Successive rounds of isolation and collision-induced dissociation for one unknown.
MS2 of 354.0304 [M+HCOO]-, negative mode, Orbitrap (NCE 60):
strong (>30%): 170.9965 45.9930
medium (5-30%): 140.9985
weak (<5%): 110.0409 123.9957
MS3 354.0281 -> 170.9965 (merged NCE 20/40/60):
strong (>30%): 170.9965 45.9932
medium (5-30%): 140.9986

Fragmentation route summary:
C14H10ClFN3O5- -(C8H6FNO3)-> C6H4ClN2O2-
Formula: C13H9ClFN3O3
Name: DTHIB
Smiles: O=C(Nc1ccc(F)cc1)Nc1ccc(Cl)c([N+](=O)[O-])c1
